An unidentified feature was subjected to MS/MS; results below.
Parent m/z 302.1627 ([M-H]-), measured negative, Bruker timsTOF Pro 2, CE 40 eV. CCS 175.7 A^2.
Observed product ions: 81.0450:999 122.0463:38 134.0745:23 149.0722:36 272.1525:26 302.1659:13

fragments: 149.0722 C8H9N2O-; 81.0450 C4H5N2-
formula: C15H21N5O2
rdbe: 8
groups: amide; pyrazole
smiles: Cc1nn(C)c(C)c1C1OCCC1NC(=O)c1ccnn1C
